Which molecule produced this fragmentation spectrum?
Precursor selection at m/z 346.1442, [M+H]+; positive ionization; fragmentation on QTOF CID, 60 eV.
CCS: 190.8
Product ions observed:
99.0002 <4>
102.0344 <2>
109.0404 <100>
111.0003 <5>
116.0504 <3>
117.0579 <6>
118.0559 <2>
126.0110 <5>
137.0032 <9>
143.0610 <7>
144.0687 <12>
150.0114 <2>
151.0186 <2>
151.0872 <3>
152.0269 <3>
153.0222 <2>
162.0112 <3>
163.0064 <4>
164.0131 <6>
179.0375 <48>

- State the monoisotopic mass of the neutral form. 345.1356
- Precursor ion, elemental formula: C17H21ClN5O+
- Product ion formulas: 179.0375 C9H8ClN2+; 163.0064 C8H4ClN2+; 144.0687 C9H8N2+; 143.0610 C9H7N2+; 109.0404 C5H5N2O+
- Annotation, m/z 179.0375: C9H8ClN2+
- Mass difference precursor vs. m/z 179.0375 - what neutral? C8H13N3O
- Based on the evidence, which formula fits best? C17H20ClN5O
- How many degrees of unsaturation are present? 10
- Functional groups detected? amide, benzene ring, imidazole, pyrazole, aryl chloride
- Canonical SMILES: Cc1cc(C(=O)NCc2nc3cc(Cl)ccc3n2C)nn1C(C)C
- Best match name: N-[(5-chloro-1-methyl-1H-1,3-benzodiazol-2-yl)methyl]-5-methyl-1-(propan-2-yl)-1H-pyrazole-3-carboxamide
